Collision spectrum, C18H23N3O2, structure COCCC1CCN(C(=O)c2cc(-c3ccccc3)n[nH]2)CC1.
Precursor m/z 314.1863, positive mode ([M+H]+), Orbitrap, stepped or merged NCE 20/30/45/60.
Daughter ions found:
HIGH, >30% at m/z 314.1863 [C18H24N3O2+], 189.0658 [C10H9N2O2+], 171.0553 [C10H7N2O+].
MID, 5-30% at m/z 205.1334, 116.0492, 144.1382 [C8H18NO+], 190.1099 [C11H14N2O+], 70.0648 [C4H8N+].
